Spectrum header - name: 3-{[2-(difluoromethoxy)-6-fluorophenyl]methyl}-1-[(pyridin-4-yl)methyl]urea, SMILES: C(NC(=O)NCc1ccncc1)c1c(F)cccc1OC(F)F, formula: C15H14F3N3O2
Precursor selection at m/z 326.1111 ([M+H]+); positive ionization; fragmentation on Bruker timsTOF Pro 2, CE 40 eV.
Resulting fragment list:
**> 30 %** 135.056
**5–30 %** 80.050 [C5H6N+]; 93.057 [C6H7N+]; 107.061 [C6H7N2+]; 127.036 [C7H5F2+]; 175.037 [C8H6F3O+]
**≤ 5 %** 92.050 [C6H6N+]; 109.045 [C7H6F+]; 109.076 [C6H9N2+]; 125.040 [C7H6FO+]
CCS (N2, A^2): 173.5
